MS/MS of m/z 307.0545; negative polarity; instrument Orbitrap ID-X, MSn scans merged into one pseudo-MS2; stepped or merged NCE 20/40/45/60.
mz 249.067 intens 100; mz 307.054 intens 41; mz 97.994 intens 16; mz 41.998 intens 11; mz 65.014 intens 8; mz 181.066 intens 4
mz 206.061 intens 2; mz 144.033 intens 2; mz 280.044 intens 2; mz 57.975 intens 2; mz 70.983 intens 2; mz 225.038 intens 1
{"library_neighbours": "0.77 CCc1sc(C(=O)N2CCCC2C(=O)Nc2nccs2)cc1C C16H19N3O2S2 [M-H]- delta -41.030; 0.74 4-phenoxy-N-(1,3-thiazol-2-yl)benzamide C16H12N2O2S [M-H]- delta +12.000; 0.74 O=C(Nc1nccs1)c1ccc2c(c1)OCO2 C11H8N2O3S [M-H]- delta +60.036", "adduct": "[M-H]-", "formula": "C17H12N2O2S", "fragments": "181.066 C13H9O-, 97.994 C3H2N2S-, 41.998 CNO-", "smiles": "n1ccsc1NC(=O)c1ccc(C(=O)c2ccccc2)cc1"}
